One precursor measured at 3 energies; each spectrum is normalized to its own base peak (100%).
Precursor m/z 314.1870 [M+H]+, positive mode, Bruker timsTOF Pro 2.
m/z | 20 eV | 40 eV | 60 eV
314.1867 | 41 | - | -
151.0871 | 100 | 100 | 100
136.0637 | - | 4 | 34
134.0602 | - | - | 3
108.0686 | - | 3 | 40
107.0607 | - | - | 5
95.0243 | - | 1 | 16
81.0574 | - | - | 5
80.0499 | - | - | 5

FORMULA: C18H23N3O2
SMILES: c12cc(C)ccc1N(C(=O)c1cc(C(C)(C)C)n[nH]1)CC(C)O2
NAME: 4-(3-tert-butyl-1H-pyrazole-5-carbonyl)-2,7-dimethyl-3,4-dihydro-2H-1,4-benzoxazine
